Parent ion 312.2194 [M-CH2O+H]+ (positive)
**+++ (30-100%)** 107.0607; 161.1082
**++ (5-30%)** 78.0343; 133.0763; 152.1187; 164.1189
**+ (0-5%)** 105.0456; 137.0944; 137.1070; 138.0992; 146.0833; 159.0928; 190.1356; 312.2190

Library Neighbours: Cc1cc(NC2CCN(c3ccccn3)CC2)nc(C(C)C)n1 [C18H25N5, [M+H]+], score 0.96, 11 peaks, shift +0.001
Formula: C19H27N5O
Smiles: Cn1ccc(CNCC2CCC(=O)N(C3CC3)C2c2nccn2C)c1
Instrument: Bruker timsTOF Pro 2
Collision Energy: 40 eV
Ccs: 184.0
